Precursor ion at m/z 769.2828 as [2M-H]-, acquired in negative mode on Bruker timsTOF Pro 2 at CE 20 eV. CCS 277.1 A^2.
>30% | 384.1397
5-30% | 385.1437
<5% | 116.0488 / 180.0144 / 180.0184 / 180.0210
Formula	C20H23N3O3S
Groups	amide, nitrile, sulfonamide, benzene ring
Smiles	Cc1cc(C)c(NC(=O)CN(C)S(=O)(=O)Cc2ccc(C#N)cc2)c(C)c1
